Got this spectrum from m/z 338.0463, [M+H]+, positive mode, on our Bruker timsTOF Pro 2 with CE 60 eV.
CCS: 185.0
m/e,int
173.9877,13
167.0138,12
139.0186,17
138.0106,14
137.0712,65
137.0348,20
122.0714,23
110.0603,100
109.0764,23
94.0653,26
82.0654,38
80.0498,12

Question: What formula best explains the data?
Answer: C15H13Cl2N3O2
Question: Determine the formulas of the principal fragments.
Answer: 138.0106 C7H5ClN+, 137.0712 C7H9N2O+, 137.0348 C6H5N2O2+, 122.0714 C6H8N3+, 109.0764 C6H9N2+
Question: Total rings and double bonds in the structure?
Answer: 10
Question: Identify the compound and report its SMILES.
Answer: O=C(Cn1cnc2c(c1=O)CCC2)Nc1ccc(Cl)c(Cl)c1
